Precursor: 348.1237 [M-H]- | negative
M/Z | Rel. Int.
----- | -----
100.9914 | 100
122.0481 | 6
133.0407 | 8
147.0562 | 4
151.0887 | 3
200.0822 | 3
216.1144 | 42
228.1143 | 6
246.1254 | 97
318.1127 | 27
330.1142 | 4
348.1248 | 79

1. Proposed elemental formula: C16H20ClN5O2
2. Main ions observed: 330.1142 C16H17ClN5O-, 318.1127 C15H17ClN5O-, 246.1254 C13H16N3O2-, 228.1143 C13H14N3O-, 216.1144 C12H14N3O-, 147.0562 C8H7N2O-, 133.0407 C7H5N2O-, 100.9914 C3H2ClN2-
3. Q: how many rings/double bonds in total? 9
4. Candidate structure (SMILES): O=C(c1c[nH]nc1C1CCOCC1)N1CCC(n2cc(Cl)cn2)C1
5. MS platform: Bruker timsTOF Pro 2
6. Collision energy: 40 eV
7. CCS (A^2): 185.1
